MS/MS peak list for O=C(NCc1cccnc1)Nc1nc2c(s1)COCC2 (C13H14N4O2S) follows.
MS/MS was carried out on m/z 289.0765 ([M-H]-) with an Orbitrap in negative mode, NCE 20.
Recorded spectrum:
strong (>30%): 125.0173 155.0279 259.0652
medium (5-30%): 289.0760 150.9966
weak (<5%): 83.9908
